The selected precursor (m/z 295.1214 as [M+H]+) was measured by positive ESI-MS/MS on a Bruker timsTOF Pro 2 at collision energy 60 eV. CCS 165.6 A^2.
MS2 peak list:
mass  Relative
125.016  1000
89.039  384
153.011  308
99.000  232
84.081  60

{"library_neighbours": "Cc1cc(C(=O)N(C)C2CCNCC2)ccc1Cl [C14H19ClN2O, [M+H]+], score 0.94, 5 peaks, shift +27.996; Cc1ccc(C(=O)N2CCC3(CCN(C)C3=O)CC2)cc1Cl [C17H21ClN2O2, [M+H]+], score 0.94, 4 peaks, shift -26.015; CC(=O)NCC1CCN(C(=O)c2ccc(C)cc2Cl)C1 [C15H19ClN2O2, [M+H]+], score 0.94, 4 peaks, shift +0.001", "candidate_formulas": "C15H19ClN2O2 (+2.1 ppm), C13H18N4O2S (-3.1 ppm), C21H14N2 (-5.4 ppm), C8H15F5N4O2 (+8.9 ppm); 33 CHNOPSFCl formulas within 10 ppm", "formula": "C15H19ClN2O2", "fragments": "153.011 C8H6ClO+, 125.016 C7H6Cl+, 89.039 C7H5+", "smiles": "C1(N(C)C(=O)c2ccc(C)cc2Cl)CCCCNC1=O"}
